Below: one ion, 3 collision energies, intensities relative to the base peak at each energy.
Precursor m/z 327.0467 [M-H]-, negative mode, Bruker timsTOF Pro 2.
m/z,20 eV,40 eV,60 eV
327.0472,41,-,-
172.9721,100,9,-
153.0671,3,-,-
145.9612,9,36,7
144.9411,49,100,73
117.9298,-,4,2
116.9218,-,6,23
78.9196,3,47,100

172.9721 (C5H6BrN2-) dominates at low energy and 78.9196 (Br-) at high energy.
1. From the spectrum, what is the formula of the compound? C12H17BrN4O2
2. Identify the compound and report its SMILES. CCn1ncc(Br)c1C(=O)NC1CCC(=O)N(C)C1
